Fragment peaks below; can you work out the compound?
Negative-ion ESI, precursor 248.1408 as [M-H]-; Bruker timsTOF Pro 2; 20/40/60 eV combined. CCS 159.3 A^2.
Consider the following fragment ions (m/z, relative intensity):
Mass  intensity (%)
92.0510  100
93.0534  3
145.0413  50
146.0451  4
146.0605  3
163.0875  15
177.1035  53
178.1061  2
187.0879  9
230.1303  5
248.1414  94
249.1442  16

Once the [M-H]- adduct is accounted for, M = 248.1408 + 1.0073 = 249.1481 Da.
Against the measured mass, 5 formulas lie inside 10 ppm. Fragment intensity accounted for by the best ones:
C13H19N3O2 +1.4 ppm, 92%
C10H20FN3O3 -3.2 ppm, 7%
C8H20ClN7 +4.8 ppm, 49%
C11H24NO3P -5.2 ppm, 45%
C12H24ClNO2 -5.9 ppm, 25%
The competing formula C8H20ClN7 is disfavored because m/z 230.1303, explained by C13H19N3O2 as C13H16N3O-, is not a subformula ion of it.
Fragment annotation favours C13H19N3O2, with a +1.4 ppm error and RDBE of 6.
Product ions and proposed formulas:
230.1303 C13H16N3O-, loss of water (H2O)
187.0879 C11H11N2O-, loss of C2H7NO
177.1035 C10H13N2O-, loss of C3H5NO
163.0875 C9H11N2O-, loss of C4H7NO
146.0605 C9H8NO-, loss of C4H10N2O
145.0413 C8H5N2O-, loss of C5H13NO
92.0510 C6H6N-, loss of C7H12N2O2
The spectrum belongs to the C13H19N3O2 compound CCCNC(=O)c1ccccc1NC(=O)C(C)N.
